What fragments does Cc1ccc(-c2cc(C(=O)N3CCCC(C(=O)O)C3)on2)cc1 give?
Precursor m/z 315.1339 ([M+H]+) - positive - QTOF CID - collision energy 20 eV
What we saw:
[(84.0816, 6) C5H10N+ | (94.0660, 3) C6H8N+ | (112.0767, 11) C6H10NO+ | (130.0873, 6) C6H12NO2+ | (138.0562, 14) C7H8NO2+ | (158.0610, 100) C10H8NO+ | (166.0513, 10) | (269.1294, 82) C16H17N2O2+ | (297.1242, 50) C17H17N2O3+ | (315.1343, 36) C17H19N2O4+]
